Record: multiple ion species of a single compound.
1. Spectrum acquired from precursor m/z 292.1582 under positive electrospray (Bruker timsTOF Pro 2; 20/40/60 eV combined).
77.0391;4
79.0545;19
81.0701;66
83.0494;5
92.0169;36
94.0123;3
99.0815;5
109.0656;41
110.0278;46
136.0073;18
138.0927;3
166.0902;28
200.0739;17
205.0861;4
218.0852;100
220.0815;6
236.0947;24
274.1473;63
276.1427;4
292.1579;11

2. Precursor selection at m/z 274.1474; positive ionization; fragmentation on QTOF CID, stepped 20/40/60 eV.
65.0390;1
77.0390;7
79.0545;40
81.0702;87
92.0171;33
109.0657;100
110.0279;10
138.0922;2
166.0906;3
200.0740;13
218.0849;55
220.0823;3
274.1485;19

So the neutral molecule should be 291.1509 from 292.1582 as [M+H]+; 291.1507 from 274.1474 as [M+H-H2O]+.
1. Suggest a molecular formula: C13H25NO4S
2. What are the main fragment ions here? from the [M+H]+ precursor, 274.1473 C13H24NO3S+, 218.0852 C9H16NO3S+, 110.0278 C2H8NO2S+, 109.0656 C7H9O+, 81.0701 C6H9+
3. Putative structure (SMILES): CC(C)(C)S(=O)(=O)CCNC(=O)C1(O)CCCCC1
